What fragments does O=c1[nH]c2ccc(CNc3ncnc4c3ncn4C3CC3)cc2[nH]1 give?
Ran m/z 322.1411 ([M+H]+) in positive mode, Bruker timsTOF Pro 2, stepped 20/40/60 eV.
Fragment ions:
mz_values = [92.0501, 136.0622, 147.0559, 176.0937, 188.0935, 322.1418];
intensity_values = [5, 7, 100, 76, 5, 8];
assignment = ["", "C5H6N5+", "C8H7N2O+", "C8H10N5+", "C9H10N5+", "C16H16N7O+"]
